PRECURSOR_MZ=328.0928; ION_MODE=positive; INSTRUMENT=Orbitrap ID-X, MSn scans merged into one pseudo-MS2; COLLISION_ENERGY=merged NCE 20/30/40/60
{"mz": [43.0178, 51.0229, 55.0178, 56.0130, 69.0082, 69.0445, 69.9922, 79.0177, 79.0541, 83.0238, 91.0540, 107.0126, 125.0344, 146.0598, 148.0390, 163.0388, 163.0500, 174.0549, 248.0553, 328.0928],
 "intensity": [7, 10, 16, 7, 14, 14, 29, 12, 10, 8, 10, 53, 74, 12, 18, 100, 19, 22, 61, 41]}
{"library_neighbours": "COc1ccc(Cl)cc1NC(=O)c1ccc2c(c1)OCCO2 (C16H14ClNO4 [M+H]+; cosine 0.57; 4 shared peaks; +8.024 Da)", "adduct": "[M+H]+", "neutral_mass": "327.0855", "candidate_formulas": "C16H13N3O5 (0.0 ppm), C11H14ClN7O3 (+2.6 ppm), C10H14N7O4P (+3.2 ppm), C17H14FN3OS (+4.2 ppm), C9H15F6N3OS (+4.7 ppm); 35 CHNOPSFCl formulas within 5 ppm", "formula": "C16H13N3O5", "fragments": "174.0549 C10H8NO2+; 125.0344 C5H5N2O2+; 107.0126 C6H3O2+", "rdbe": "12", "smiles": "Cc1cc(NC(=O)c2cc(-c3ccc4c(c3)OCCO4)on2)no1"}
